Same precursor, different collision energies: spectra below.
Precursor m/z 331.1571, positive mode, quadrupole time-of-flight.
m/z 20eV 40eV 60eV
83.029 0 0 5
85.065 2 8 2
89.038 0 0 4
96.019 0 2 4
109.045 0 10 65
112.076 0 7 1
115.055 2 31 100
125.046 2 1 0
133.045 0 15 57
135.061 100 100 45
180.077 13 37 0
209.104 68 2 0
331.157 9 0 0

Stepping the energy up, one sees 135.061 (C9H8F+) lose its lead to 115.055 (C9H7+).
{"adduct": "[M+H]+", "fragments": "209.104 C9H13N4O2+; 180.077 C8H10N3O2+; 135.061 C9H8F+; 133.045 C9H6F+; 115.055 C9H7+; 109.045 C7H6F+", "formula": "C17H19FN4O2", "smiles": "CC1(Cn2cc(C(=O)N3CCC3c3ccccc3F)nn2)COC1", "name": "4-[2-(2-fluorophenyl)azetidine-1-carbonyl]-1-[(3-methyloxetan-3-yl)methyl]-1H-1,2,3-triazole"}
